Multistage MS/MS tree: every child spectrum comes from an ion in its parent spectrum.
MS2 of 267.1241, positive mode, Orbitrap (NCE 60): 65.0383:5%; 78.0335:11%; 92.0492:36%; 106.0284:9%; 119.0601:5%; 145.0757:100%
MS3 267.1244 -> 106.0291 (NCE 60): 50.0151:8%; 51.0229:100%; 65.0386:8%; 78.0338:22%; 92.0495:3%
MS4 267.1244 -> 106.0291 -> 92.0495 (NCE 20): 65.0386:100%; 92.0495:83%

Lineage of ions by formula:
C15H15N4O+ -(C9H11N3)-> C6H4NO+
Ionized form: [M+H]+. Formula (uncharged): C15H14N4O. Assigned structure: O=C(NC(C)c1nc2ccccc2[nH]1)c1cccnc1. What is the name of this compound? N-[1-(1H-benzimidazol-2-yl)ethyl]pyridine-3-carboxamide.
